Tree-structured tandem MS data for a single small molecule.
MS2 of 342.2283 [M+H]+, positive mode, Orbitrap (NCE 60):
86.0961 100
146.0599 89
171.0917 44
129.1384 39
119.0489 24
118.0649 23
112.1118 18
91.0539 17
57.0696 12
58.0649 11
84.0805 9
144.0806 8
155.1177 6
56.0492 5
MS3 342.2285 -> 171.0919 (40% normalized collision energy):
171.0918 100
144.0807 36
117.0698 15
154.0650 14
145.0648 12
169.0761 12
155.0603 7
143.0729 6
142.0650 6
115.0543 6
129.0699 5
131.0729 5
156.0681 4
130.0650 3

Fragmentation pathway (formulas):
C19H28N5O+ -(C8H17N3O)-> C11H11N2+
FORMULA	C19H27N5O
SMILES	O=C(NCc1ccccc1Cn1cccn1)N1CCCNC(C)(C)C1
